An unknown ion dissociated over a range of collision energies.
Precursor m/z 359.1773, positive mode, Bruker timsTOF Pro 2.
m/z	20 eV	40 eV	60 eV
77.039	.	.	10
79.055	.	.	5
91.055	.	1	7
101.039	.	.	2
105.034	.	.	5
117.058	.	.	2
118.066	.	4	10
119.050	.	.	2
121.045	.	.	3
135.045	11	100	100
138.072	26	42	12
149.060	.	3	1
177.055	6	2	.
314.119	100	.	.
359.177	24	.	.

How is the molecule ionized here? [M+H]+. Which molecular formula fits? C20H23FN2O3. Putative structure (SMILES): CN(C)C(CNC(=O)CCc1ccc2c(c1)OCO2)c1cccc(F)c1.
